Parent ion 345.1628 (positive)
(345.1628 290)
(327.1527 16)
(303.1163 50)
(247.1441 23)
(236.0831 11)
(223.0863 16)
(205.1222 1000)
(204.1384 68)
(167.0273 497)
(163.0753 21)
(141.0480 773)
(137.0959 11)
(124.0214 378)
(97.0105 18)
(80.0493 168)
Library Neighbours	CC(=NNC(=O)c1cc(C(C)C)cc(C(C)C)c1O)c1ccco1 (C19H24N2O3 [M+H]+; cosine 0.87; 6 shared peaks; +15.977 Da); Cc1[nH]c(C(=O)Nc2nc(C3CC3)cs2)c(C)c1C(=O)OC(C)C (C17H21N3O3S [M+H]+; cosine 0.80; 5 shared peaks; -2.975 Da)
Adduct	[M+H]+
Formula	C19H24N2O2S
Rdbe	9
Smiles	Cc1ccsc1C=NNC(=O)c1cc(C(C)C)cc(C(C)C)c1O
Instrument	Orbitrap ID-X
Collision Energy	30% (normalized)
